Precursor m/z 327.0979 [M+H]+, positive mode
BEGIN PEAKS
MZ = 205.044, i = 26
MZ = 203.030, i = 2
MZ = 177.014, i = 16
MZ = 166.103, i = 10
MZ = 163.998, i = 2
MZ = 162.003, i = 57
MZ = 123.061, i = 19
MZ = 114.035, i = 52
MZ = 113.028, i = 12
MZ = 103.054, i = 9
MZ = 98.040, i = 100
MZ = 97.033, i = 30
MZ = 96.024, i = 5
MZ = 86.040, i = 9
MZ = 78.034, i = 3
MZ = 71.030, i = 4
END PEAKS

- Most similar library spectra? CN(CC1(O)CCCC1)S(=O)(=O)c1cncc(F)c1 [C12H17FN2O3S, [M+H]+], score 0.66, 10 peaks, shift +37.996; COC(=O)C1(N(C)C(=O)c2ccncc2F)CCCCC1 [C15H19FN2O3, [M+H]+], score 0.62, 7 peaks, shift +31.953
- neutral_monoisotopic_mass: 326.0901
- Formulas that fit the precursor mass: C9H16ClFN6O4 (+0.2 ppm), C15H16F2N2O2S (+1.7 ppm), C9H18F4N2O4S (-5.3 ppm), C12H20FO7P (-7.5 ppm); 78 CHNOPSFCl formulas within 10 ppm
- Give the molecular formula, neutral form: C15H16F2N2O2S
- MS2 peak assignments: 205.044 C7H10FN2O2S+; 162.003 C5H5FNO2S+; 98.040 C5H5FN+
- Output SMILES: CCN(C(C)c1ccc(F)cc1)S(=O)(=O)c1cncc(F)c1
- Instrument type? Bruker timsTOF Pro 2
- Collision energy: 40 eV
- Collision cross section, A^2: 165.5
